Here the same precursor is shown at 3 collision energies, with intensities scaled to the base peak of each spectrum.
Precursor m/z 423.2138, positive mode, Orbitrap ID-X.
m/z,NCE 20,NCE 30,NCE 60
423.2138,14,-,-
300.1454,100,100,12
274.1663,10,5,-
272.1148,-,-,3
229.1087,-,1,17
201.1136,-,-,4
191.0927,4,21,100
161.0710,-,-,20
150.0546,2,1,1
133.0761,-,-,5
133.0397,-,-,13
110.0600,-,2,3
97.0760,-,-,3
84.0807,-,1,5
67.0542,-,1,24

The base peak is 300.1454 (C15H18N5O2+) when the collision energy is low and 191.0927 (C9H11N4O+) when it is high.
1. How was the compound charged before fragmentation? [M+H]+
2. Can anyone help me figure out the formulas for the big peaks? 300.1454 C15H18N5O2+; 229.1087 C12H13N4O+; 191.0927 C9H11N4O+; 161.0710 C9H9N2O+; 133.0397 C7H5N2O+; 67.0542 C5H7+
3. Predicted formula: C22H26N6O3
4. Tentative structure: COc1ccccc1NC(=O)N1CCC(n2nc(-n3nc(C)cc3C)ccc2=O)CC1
